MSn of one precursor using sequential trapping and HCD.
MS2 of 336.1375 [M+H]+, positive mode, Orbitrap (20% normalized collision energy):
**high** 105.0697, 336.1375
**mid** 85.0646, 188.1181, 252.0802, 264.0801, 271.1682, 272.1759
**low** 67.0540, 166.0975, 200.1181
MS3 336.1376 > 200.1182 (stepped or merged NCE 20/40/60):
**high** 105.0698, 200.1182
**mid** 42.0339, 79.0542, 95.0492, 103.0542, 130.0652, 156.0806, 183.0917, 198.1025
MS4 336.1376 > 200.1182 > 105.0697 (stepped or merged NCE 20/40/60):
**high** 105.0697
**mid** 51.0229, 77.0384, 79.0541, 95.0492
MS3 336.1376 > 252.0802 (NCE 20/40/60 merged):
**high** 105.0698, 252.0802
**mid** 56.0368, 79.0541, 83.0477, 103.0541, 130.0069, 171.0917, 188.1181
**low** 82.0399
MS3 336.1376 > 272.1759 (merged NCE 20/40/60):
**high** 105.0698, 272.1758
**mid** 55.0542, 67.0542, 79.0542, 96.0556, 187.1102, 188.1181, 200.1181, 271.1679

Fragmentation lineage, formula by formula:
C16H22N3O3S+ -(C5H8O)-> C11H14N3O2S+
FORMULA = C16H21N3O3S
SMILES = Cc1cccc(CS(=O)(=O)Nc2cnn(C3CCOCC3)c2)c1
